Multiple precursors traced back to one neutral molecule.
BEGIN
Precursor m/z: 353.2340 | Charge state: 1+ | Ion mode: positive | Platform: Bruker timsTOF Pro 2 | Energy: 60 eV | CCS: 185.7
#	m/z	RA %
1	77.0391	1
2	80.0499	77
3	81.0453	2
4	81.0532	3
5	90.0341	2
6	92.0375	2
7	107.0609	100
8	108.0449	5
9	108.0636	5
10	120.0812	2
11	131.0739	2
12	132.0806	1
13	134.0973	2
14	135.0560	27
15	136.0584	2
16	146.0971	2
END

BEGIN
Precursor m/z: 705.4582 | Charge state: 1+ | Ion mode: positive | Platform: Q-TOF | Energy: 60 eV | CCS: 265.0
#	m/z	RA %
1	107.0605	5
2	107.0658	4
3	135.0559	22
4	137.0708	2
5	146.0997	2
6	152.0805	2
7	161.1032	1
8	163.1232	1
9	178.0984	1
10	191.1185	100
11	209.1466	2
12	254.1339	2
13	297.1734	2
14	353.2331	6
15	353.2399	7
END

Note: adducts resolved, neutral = 352.2267 from 353.2340 as [M+H]+; 352.2255 from 705.4582 as [2M+H]+.
{"formula": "C21H28N4O", "fragments": "from the [2M+H]+ precursor, 353.2331 C21H29N4O+; 191.1185 C11H15N2O+; 135.0559 C7H7N2O+; 107.0605 C6H7N2+", "smiles": "CCC(C)n1ncc(C(=O)N2CCN(C)c3ccccc3C2)c1C1CC1"}
